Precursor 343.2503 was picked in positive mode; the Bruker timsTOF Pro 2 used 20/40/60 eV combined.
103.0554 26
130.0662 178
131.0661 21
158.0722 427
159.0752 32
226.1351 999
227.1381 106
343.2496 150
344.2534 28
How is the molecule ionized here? [M+H]+
Provide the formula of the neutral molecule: C20H30N4O
Which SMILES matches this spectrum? CC(C)C(CCO)NCc1cn(C2CCCC2)nc1-c1ccccn1
